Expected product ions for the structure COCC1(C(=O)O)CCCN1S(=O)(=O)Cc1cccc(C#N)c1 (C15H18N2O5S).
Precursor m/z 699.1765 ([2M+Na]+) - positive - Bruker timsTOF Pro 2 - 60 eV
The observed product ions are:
 ProductMz     Height assignment
================================
  114.0919         25   C6H12NO+
  114.1292          3
  136.0728         10 C6H11NNaO+
  139.0387          4    C7H7O3+
  173.1174          2
  243.1130         13
  329.0570         12 C14H14N2NaO4S+
  361.0831        100 C15H18N2NaO5S+
CCS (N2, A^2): 238.3
